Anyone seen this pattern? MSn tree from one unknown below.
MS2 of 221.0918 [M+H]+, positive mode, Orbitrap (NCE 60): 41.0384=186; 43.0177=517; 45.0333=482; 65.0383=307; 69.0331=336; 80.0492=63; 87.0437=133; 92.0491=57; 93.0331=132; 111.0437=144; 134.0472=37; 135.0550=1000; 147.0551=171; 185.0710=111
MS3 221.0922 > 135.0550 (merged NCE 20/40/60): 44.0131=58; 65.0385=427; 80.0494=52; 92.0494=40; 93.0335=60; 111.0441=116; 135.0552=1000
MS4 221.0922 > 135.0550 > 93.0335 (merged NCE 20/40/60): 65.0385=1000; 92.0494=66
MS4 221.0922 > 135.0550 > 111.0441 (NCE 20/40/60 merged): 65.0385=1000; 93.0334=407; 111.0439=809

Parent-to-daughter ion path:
C11H13N2O3+ -(C4H6O2)-> C7H7N2O+ -(CH2N2)-> C6H5O+
formula	C11H12N2O3
smiles	O=C(O)CCCNc1nc2ccccc2o1
